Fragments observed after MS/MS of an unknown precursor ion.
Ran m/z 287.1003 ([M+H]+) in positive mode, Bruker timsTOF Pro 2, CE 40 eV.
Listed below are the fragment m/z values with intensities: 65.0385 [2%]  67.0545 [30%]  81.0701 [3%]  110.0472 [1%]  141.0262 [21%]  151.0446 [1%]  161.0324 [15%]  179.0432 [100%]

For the [M+H]+ case the neutral comes to 287.1003 - 1.0073 = 286.0930 Da.
39 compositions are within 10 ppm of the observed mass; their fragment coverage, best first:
C13H13F3N2O2 +0.4 ppm, 100%
C11H18N4OS2 +2.9 ppm, 100%
C10H14N4O6 +5.9 ppm, 100%
C13H16F2N2OS -7.4 ppm, 100%
C11H10N8O2 +1.2 ppm, 99%
Fragment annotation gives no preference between C13H13F3N2O2 and C10H14N4O6; C13H13F3N2O2 is the formula (+0.4 ppm, RDBE 7).
Peak-by-peak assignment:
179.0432 C6H6F3N2O+, loss of C7H8O
161.0324 C6H4F3N2+, loss of C7H10O2
141.0262 C6H3F2N2+, loss of C7H11FO2
67.0545 C5H7+, loss of C8H7F3N2O2
Substructure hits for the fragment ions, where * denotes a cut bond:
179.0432 *Nc1cc(C(F)(F)F)c[nH]c1=O
67.0545 *C1C=CCC1
Candidate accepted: O=C(CC1C=CCC1)Nc1cc(C(F)(F)F)c[nH]c1=O, C13H13F3N2O2.
